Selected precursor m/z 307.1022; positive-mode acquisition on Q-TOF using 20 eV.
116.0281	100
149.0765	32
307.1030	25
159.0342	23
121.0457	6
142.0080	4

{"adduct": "[M+H]+", "candidate_formulas": "C14H15FN4OS (-0.4 ppm), C9H19FO10 (-4.3 ppm), C12H20FN2O2PS (-5.8 ppm); 50 CHNOPSFCl formulas within 10 ppm", "formula": "C14H15FN4OS", "fragments": "159.0342 C4H7N4OS+; 149.0765 C10H10F+; 121.0457 C8H6F+; 116.0281 C3H6N3S+", "smiles": "C1CCC1(NC(=O)Nc1nnc(C)s1)c1ccc(F)cc1", "name": "3-[1-(4-fluorophenyl)cyclobutyl]-1-(5-methyl-1,3,4-thiadiazol-2-yl)urea"}
